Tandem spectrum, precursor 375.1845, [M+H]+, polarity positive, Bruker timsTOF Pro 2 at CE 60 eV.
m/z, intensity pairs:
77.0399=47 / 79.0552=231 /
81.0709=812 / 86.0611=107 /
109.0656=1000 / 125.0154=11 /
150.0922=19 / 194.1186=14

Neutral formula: C21H27ClN2O2
Elucidated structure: O=C(C1CCCCC1N1CCCC1=O)N1CC(Cc2ccccc2Cl)C1
What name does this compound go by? rac-1-[(1R,2S)-2-{3-[(2-chlorophenyl)methyl]azetidine-1-carbonyl}cyclohexyl]pyrrolidin-2-one
